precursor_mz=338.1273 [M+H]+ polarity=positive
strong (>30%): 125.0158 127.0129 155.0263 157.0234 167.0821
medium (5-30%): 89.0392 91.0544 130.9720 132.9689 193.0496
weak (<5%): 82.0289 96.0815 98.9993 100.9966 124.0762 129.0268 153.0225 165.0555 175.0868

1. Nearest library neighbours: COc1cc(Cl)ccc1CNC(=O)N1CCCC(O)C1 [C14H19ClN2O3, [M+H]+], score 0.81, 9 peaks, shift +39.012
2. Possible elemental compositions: C12H21FN3O5P (-0.8 ppm), C16H20ClN3O3 (+2.1 ppm), C9H16F5N5O3 (+8.0 ppm); 62 CHNOPSFCl formulas within 10 ppm
3. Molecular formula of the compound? C16H20ClN3O3
4. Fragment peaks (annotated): 167.0821 C8H11N2O2+, 155.0263 C8H8ClO+, 125.0158 C7H6Cl+
5. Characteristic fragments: 125.0158 = chlorobenzyl, 91.0544 = benzyl/tropylium
6. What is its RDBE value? 8
7. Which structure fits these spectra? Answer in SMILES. COc1cc(Cl)ccc1CNC(=O)NCc1cc(C(C)C)no1
8. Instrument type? Bruker timsTOF Pro 2
9. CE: 40 eV
10. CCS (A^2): 181.8
